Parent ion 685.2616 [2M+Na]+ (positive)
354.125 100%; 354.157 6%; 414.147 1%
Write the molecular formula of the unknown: C17H21N3O2S. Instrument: Bruker timsTOF Pro 2. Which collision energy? stepped 20/40/60 eV. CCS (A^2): 251.8.
